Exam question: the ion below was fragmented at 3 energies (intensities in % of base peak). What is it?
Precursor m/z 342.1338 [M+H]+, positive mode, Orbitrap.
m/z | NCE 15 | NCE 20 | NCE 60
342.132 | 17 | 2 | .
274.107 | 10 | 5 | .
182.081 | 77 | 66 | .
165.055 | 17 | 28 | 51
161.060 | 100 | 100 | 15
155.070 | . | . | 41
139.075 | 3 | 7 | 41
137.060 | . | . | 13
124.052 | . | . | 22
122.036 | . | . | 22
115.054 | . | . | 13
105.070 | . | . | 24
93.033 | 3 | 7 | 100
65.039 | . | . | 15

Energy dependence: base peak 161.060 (C10H9O2+) at low CE -> 93.033 (C6H5O+) at high CE.
1. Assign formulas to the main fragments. 182.081 C9H12NO3+; 165.055 C9H9O3+; 161.060 C10H9O2+; 139.075 C8H11O2+; 137.060 C8H9O2+; 124.052 C7H8O2+; 122.036 C7H6O2+; 115.054 C9H7+
2. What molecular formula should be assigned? C19H19NO5
3. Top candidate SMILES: c1ccc(C(CNC(=O)c2cc(OC)cc(OC)c2)c2ccco2)o1
